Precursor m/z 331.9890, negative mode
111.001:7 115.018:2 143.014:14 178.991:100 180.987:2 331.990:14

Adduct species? [M-H]-. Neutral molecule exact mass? 332.9959. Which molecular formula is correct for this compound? C16H9Cl2NO3. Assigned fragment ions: 178.991 C9H4ClO2-; 143.014 C9H3O2-; 111.001 C6H4Cl-. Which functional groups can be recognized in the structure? amide, benzene ring, aryl chloride. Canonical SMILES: O=C(Nc1ccccc1Cl)c1cc(=O)c2cc(Cl)ccc2o1. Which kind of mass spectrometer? Bruker timsTOF Pro 2. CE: stepped 20/40/60 eV. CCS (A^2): 173.1.
